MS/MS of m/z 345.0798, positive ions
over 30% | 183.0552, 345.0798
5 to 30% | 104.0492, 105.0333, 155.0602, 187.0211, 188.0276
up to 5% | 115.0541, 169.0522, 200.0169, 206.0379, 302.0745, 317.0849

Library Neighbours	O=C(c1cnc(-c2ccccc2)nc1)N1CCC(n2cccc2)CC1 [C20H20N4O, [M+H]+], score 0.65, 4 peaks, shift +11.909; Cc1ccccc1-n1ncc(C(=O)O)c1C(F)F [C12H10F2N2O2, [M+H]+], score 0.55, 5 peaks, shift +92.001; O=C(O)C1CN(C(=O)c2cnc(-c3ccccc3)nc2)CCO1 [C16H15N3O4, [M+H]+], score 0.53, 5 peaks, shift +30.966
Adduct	[M+H]+
Candidate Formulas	C19H12N4OS (-1.9 ppm), C11H14ClFN8S (-2.7 ppm), C19H9FN4O2 (+4.6 ppm); 54 CHNOPSFCl formulas within 5 ppm
Formula	C19H12N4OS
Precursor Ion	C19H13N4OS+
Fragments	317.0849 C18H13N4S+
Groups	benzene ring, furan
Smiles	c1ccc(-c2ccc(-c3nn4c(-c5ccccc5)nnc4s3)o2)cc1
Instrument	Orbitrap ID-X
Collision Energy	NCE 30%
